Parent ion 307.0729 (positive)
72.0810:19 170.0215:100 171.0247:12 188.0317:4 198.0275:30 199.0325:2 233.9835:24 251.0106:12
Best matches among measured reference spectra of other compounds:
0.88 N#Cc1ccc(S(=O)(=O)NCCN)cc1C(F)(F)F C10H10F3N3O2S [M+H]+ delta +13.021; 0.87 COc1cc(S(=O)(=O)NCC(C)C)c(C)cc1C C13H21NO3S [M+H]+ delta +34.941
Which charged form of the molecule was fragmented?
[M+H]+
Which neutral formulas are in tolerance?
C8H17Cl2FN4O3 (-1.8 ppm), C12H13F3N2O2S (+2.1 ppm), C11H18ClF3O2S (-3.9 ppm), C9H20ClFN2O2S2 (+5.7 ppm), C8H13F3N2O7 (-6.1 ppm); 71 CHNOPSFCl formulas within 10 ppm
Empirical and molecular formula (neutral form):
C12H13F3N2O2S
Any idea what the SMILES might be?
CCN(CC)S(=O)(=O)c1ccc(C(F)(F)F)cc1C#N
Instrument:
Bruker timsTOF Pro 2
Which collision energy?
40 eV
CCS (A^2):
157.3
